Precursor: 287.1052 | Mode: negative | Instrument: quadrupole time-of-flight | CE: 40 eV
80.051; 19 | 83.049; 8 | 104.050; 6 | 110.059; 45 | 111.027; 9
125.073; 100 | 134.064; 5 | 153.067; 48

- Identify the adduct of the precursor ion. [M-H]-
- Chemical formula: C15H16N2O4
- Fragment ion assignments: 153.067 C7H9N2O2-; 125.073 C6H9N2O-; 104.050 C7H6N-; 80.051 C5H6N-
- Detected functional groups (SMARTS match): carboxylic acid, amide, benzene ring
- Top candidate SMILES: c1(CNC(=O)c2ncoc2C(C)C)ccc(C(=O)O)cc1
